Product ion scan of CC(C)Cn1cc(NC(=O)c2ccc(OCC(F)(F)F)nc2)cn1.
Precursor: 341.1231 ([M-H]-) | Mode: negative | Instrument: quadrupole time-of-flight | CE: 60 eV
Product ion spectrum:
68.9956 86 CF3-
76.0192 81 C5H2N-
78.9990 7
93.0217 56
99.0062 73 C2H2F3O-
107.0133 9 C6H3O2-
108.0210 25
119.0253 21 C6H3N2O-
147.0196 37 C7H3N2O2-
157.0266 9
160.0276 15
173.0237 8
173.0359 15
174.0307 14
176.0326 15 C7H5F3NO-
186.0307 39 C9H4N3O2-
201.0422 100 C9H5N4O2-
213.0418 24 C10H5N4O2-
229.1094 28 C12H13N4O-
257.1045 24 C13H13N4O2-
